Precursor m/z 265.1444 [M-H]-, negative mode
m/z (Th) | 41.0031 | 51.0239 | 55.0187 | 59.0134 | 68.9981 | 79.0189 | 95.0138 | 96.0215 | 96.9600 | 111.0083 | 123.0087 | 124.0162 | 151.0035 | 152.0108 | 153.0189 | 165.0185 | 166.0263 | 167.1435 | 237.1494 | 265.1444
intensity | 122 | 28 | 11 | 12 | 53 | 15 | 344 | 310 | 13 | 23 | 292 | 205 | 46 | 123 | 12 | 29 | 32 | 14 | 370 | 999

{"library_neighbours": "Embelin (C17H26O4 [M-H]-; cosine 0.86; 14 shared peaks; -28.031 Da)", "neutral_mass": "266.1518", "formula": "C15H22O4", "fragments": "237.1494 C14H21O3-, 152.0108 C7H4O4-, 124.0162 C6H4O3-, 123.0087 C6H3O3-, 96.0215 C5H4O2-, 95.0138 C5H3O2-, 68.9981 C3HO2-, 41.0031 C2HO-", "neutral_losses": "CO (carbon monoxide) to 237.1494", "groups": "ketone, long alkyl chain", "smiles": "CCCCCCCCCC1=C(O)C(=O)C=C(O)C1=O", "name": "Homoembelin", "instrument": "Orbitrap ID-X, MSn scans merged into one pseudo-MS2", "collision_energy": "merged NCE 20/40/60"}
